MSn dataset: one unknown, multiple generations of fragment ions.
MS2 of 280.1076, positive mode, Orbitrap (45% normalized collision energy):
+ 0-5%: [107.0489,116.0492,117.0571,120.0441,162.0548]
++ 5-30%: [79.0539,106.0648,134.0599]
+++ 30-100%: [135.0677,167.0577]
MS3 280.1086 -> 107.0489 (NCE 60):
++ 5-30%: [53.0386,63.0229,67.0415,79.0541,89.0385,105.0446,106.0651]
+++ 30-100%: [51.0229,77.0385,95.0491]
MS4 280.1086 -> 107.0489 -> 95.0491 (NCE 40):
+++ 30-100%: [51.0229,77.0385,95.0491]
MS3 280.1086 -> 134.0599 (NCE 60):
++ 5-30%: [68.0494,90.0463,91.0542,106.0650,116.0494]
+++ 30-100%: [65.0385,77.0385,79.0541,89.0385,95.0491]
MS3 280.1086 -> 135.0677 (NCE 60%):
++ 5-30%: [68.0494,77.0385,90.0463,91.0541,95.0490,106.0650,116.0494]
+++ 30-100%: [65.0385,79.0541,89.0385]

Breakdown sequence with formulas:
C16H14N3O2+ -(C8H6N2O)-> C8H8NO+
C16H14N3O2+ -(C8H5N2O)-> C8H9NO+
ADDUCT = [M+H]+
FORMULA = C16H13N3O2
SMILES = O=c1cc(-c2nc(-c3ccccc3)no2)cc(C2CC2)[nH]1
